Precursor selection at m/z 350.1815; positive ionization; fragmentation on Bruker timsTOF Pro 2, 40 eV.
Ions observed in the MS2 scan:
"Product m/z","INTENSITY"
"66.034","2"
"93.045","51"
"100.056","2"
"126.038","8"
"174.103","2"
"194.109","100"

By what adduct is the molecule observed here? [M+H]+
What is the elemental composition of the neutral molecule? C17H24FN5S
Structure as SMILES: CCc1nc(CN(C)CC2CC(F)CN2Cc2cncnc2)cs1
